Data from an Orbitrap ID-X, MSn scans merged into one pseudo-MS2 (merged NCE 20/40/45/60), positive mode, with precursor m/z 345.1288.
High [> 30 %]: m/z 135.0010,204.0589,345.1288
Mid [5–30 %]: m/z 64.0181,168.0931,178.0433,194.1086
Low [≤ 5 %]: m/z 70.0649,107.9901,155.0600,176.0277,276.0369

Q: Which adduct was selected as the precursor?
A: [M+H]+
Q: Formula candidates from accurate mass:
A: C16H17FN6S (-1.2 ppm), C18H18ClFN4 (+3.3 ppm), C18H17F5O (+4.6 ppm); 40 CHNOPSFCl formulas within 5 ppm
Q: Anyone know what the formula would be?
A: C16H17FN6S
Q: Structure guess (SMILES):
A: Cc1nc(C)c(F)c(N2CCN(c3ncnc4sccc34)CC2)n1
